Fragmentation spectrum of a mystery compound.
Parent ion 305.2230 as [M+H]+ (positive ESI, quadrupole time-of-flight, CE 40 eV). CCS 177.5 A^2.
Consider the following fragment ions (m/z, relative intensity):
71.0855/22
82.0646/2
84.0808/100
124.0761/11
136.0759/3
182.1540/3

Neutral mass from [M+H]+: 305.2230 - 1.0073 = 304.2157 Da.
9 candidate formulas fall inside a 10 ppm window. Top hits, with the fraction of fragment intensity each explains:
C11H28N8S -0.1 ppm, 98%
C18H28N2O2 +2.1 ppm, 100%
C13H26F2N6 -9.8 ppm, 98%
Highest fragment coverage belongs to C18H28N2O2, which deviates by +2.1 ppm and has RDBE 6.
Top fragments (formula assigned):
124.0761 C7H10NO+, loss of C11H19NO
84.0808 C5H10N+, loss of C13H19NO2; tetrahydropyridinium (piperidine type)
71.0855 C5H11+, loss of C13H18N2O2
Fragments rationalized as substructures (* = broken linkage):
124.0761 *Nc1cccc(OC)c1
84.0808 *C1CCN(*)CC1
71.0855 *C(CC)CC
Note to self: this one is CCC(CC)C(=O)N1CCC(Nc2cccc(OC)c2)CC1, C18H28N2O2.
